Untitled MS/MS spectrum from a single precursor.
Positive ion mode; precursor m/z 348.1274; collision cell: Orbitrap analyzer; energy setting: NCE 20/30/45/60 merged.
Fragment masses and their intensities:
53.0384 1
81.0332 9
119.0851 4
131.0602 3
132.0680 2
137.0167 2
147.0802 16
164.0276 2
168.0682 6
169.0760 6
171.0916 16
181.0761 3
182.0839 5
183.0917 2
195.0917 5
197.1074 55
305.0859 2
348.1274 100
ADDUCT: [M+H]+
FORMULA: C19H17N5S
NAME: 2-(1-{[1,3]thiazolo[4,5-c]pyridin-2-yl}piperidin-4-yl)-1,8-naphthyridine
SMILES: c1cnc2nc(C3CCN(c4nc5cnccc5s4)CC3)ccc2c1
